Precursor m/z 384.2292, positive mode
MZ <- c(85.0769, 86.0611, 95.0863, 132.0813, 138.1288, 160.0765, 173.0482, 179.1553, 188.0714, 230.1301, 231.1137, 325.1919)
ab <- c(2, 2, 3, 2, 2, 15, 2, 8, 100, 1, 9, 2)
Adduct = [M+H]+
Formula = C22H29N3O3
Fragments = 231.1137 C13H15N2O2+; 188.0714 C11H10NO2+; 179.1553 C11H19N2+; 160.0765 C10H10NO+; 95.0863 C7H11+
Groups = amide, lactam, benzene ring, piperazine
Smiles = CC(=O)N1CCN(C(=O)c2ccc3c(c2)NC(=O)C3(C)C)CC12CCCCC2
Instrument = Bruker timsTOF Pro 2
Collision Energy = 40 eV
Ccs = 197.9
